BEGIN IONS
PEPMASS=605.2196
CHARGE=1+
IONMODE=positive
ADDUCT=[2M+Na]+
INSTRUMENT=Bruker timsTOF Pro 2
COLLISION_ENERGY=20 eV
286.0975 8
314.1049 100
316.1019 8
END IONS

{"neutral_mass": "291.1154", "formula": "C13H17N5OS", "precursor_ion": "C26H34N10NaO2S2+", "fragments": "314.1049 C13H17N5NaOS+"}
